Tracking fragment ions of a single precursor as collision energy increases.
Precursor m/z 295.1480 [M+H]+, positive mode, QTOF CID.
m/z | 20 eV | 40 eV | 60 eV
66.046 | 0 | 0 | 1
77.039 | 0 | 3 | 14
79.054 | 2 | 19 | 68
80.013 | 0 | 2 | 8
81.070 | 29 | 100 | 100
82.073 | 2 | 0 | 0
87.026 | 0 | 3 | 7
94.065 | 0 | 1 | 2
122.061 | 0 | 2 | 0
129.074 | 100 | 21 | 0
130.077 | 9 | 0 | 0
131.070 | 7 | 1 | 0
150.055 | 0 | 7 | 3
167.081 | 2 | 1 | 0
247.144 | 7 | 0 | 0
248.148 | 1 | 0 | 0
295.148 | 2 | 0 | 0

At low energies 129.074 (C7H13S+) dominates the spectrum; 81.070 (C6H9+) does so at high energies.
{"fragments": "129.074 C7H13S+; 81.070 C6H9+; 79.054 C6H7+; 77.039 C6H5+", "formula": "C15H22N2O2S", "smiles": "CSC1CCCCC1NC(=O)c1onc2c1CCCC2"}
